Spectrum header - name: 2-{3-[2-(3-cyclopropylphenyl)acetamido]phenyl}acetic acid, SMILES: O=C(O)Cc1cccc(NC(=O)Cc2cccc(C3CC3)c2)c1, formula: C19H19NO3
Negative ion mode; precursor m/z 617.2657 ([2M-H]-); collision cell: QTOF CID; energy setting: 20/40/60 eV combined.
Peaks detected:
**large (30-100%)** 264.1399 [C18H18NO-]
**medium (5-30%)** 308.1293 [C19H18NO3-] 157.0664 [C11H9O-] 131.0871 [C10H11-] 106.0666 [C7H8N-]
